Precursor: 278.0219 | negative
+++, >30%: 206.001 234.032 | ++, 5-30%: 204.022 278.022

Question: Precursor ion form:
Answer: [M-H]-
Question: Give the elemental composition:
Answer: C13H10ClNO4
Question: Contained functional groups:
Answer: carboxylic acid, benzene ring, aryl chloride
Question: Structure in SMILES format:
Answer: O=C(O)c1c[nH]cc1-c1cc(Cl)c2c(c1)OCCO2
Question: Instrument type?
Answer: Orbitrap ID-X
Question: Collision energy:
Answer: NCE 20%
